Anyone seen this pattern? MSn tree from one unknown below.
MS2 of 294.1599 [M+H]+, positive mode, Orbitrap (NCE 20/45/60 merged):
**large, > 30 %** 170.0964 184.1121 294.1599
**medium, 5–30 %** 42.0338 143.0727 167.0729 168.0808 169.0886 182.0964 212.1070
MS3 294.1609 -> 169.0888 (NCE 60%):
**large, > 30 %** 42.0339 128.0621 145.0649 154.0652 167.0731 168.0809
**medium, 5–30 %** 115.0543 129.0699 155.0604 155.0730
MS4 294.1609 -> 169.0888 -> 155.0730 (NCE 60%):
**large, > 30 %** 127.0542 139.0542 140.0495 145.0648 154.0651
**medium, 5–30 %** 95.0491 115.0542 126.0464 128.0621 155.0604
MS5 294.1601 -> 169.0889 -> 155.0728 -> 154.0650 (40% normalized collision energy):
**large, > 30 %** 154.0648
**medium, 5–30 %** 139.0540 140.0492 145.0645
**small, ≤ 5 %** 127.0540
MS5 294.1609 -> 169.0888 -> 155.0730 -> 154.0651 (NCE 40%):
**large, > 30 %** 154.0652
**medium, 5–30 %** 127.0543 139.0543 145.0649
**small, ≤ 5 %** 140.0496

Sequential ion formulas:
C18H20N3O+ -(C6H9N2O)-> C12H11N+ -(CH2)-> C11H9N+ -(H)-> C11H8N+
C18H20N3O+ -(C6H9N2O)-> C12H11N+ -(CH2)-> C11H9N+ -(H)-> C11H8N+
FORMULA	C18H19N3O
SMILES	C1CC(Cn2ccnc2C)C(=O)c2c1n(C)c1ccccc21
NAME	ondansetron
